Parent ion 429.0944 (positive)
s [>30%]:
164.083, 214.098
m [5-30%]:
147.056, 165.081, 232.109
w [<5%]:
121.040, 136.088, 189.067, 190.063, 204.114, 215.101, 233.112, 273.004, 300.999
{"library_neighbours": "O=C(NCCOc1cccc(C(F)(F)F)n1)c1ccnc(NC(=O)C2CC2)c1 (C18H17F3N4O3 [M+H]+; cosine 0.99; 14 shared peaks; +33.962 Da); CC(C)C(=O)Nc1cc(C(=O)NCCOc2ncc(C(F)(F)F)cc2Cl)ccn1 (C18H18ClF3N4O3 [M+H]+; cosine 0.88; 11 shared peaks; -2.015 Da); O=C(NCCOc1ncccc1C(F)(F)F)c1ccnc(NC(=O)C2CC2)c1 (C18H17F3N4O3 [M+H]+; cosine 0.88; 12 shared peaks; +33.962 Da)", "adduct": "[M+H]+", "neutral_mass": "428.0863", "formula": "C18H16ClF3N4O3", "smiles": "n1cc(C(F)(F)F)cc(Cl)c1OCCNC(=O)c1ccnc(NC(=O)C2CC2)c1", "instrument": "Bruker timsTOF Pro 2", "collision_energy": "40 eV", "ccs": "197.4"}
